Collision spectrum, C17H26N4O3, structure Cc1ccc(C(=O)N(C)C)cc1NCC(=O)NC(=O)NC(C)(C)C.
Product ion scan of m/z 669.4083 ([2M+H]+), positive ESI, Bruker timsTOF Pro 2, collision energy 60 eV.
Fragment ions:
179.1190 24 C10H15N2O+
191.1175 100 C11H15N2O+
236.1384 23 C12H18N3O2+
CCS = 240.0
